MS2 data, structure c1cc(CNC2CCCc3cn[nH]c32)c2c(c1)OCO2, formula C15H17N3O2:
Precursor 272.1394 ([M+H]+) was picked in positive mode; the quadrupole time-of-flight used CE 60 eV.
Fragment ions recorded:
{77.0392, 45.0}[C6H5+] {79.0549, 3.0}[C6H7+] {80.0500, 13.2}[C5H6N+] {92.0499, 2.1}[C6H6N+] {93.0450, 4.5}[C5H5N2+] {93.0577, 9.1}[C6H7N+] {94.0658, 65.0}[C6H8N+] {104.0501, 11.1}[C7H6N+] {105.0341, 5.4}[C7H5O+] {105.0448, 5.4}[C6H5N2+] {106.0532, 11.2}[C6H6N2+] {119.0614, 4.3}[C7H7N2+] {121.0767, 100.0}[C7H9N2+] {135.0450, 13.3}[C8H7O2+]
